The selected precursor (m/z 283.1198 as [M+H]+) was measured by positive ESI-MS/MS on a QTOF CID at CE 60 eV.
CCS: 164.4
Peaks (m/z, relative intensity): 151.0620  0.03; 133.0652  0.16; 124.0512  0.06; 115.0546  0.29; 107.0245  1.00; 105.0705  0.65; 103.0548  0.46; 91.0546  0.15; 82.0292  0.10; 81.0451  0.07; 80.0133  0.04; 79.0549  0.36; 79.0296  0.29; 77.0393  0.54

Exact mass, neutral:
282.1117
Precursor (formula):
C15H15N4O2+
Label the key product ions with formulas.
133.0652 C9H9O+, 115.0546 C9H7+, 105.0705 C8H9+, 103.0548 C8H7+, 91.0546 C7H7+, 79.0549 C6H7+, 77.0393 C6H5+
Annotate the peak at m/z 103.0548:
C8H7+
To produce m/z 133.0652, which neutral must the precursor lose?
C6H6N4O
Structurally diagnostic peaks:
91.0546 = benzyl/tropylium, 77.0393 = phenyl
Which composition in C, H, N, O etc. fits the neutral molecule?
C15H14N4O2
What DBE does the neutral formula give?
11
Which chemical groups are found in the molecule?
alcohol; aniline nitrogen; benzene ring; pyrimidine
2D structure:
c1(C)noc2ncnc(NC3c4ccccc4CC3O)c12
